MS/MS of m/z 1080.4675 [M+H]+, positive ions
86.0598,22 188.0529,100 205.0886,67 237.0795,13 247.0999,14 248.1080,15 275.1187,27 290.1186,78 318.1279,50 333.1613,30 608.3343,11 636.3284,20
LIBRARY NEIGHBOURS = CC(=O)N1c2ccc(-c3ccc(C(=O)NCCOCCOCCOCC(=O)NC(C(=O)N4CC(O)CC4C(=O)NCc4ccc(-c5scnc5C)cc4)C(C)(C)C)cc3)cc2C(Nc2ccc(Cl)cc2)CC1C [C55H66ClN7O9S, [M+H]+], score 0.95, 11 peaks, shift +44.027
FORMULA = C57H70ClN7O10S
FRAGMENTS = 188.0529 C11H10NS+, 86.0598 C4H8NO+
GROUPS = amide; alcohol; aniline nitrogen; benzene ring; pyrrolidine; thiazole; aryl chloride
SMILES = CC(=O)N1c2ccc(-c3ccc(C(=O)NCCOCCOCCOCCOCC(=O)NC(C(=O)N4CC(O)CC4C(=O)NCc4ccc(-c5scnc5C)cc4)C(C)(C)C)cc3)cc2C(Nc2ccc(Cl)cc2)CC1C
NAME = MZP-55
INSTRUMENT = Orbitrap ID-X
COLLISION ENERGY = merged NCE 15/20/60
